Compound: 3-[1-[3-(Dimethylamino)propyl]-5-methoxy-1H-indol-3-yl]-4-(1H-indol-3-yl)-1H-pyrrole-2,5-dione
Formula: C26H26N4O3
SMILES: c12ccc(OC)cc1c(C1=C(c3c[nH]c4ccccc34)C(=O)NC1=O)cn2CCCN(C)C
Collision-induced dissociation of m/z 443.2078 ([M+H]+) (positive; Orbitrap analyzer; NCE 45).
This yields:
58.065 [999]
86.096 [627]
130.065 [372]
136.076 [250]
160.076 [143]
182.060 [306]
212.071 [52]
225.066 [202]
243.077 [78]
249.066 [158]
255.077 [96]
299.118 [64]
327.112 [94]
344.139 [73]
370.118 [72]
372.134 [352]
